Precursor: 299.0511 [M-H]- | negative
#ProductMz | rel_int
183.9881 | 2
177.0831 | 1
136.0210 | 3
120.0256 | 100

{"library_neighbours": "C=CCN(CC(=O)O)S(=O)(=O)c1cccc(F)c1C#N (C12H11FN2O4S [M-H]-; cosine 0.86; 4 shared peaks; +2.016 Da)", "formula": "C12H13FN2O4S", "fragments": "120.0256 C7H3FN-", "smiles": "CCCN(CC(=O)O)S(=O)(=O)c1ccc(F)cc1C#N", "name": "2-(N-propyl-2-cyano-4-fluorobenzenesulfonamido)acetic acid", "instrument": "Bruker timsTOF Pro 2", "collision_energy": "40 eV", "ccs": "162.3"}
